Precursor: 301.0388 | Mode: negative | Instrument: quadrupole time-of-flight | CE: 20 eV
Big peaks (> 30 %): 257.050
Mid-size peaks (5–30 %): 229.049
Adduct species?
[M-H]-
Formula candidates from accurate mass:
C15H11ClN2O3 (+0.8 ppm), C13H8ClFN6 (-7.4 ppm), C7H16FN4O2PS2 (+8.1 ppm); 65 CHNOPSFCl formulas within 10 ppm
Which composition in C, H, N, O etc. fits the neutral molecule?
C15H11ClN2O3
Molecular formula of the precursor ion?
C15H10ClN2O3-
Determine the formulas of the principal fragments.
257.050 C14H10ClN2O-
Key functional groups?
carboxylic acid, amide, benzene ring, pyridine, aryl chloride
Q: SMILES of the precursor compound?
O=C(O)C1CN(C(=O)c2ccc(Cl)cn2)c2ccccc21
